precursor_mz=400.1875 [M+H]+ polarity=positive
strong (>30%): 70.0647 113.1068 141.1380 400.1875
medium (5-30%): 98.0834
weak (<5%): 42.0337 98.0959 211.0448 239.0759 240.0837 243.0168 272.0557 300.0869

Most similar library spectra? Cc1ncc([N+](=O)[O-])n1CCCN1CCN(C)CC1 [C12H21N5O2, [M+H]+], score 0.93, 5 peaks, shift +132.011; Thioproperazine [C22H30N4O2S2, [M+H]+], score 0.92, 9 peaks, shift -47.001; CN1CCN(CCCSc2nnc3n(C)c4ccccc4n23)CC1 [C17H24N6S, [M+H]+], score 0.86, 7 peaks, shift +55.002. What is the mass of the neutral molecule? 399.1803. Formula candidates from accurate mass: C22H29N3S2 (-0.2 ppm), C15H31Cl2N5O3 (-0.4 ppm), C19H30FN3OS2 (-3.0 ppm), C21H34ClNS2 (-4.8 ppm); 43 CHNOPSFCl formulas within 5 ppm. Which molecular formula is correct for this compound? C22H29N3S2. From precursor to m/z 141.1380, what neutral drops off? C14H13NS2. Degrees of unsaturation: 10. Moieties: tertiary amine; aniline nitrogen; thioether; benzene ring; piperazine. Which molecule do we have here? thiethylperazine. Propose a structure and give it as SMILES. CCSc1ccc2c(c1)N(CCCN1CCN(C)CC1)c1ccccc1S2. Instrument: Orbitrap ID-X. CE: NCE 20/30/60 merged.
